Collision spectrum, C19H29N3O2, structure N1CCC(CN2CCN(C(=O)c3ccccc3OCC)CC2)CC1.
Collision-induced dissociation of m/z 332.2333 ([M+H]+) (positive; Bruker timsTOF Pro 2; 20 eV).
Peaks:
98.097 999 C6H12N+
121.066 22 C8H9O+
149.061 118 C9H9O2+
332.233 723 C19H30N3O2+
CCS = 173.2
